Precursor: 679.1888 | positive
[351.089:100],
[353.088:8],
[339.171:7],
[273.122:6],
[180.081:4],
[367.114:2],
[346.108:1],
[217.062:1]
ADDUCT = [2M+Na]+
NEUTRAL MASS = 328.0994
FORMULA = C16H16N4O2S
FRAGMENTS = 351.089 C16H16N4NaO2S+
GROUPS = sulfonamide; benzene ring
SMILES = O=S(=O)(NCc1cn(-c2cccc3ccccc23)nn1)C1CC1
NAME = N-{[1-(naphthalen-1-yl)-1H-1,2,3-triazol-4-yl]methyl}cyclopropanesulfonamide
INSTRUMENT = Bruker timsTOF Pro 2
COLLISION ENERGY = 20/40/60 eV combined
CCS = 251.6
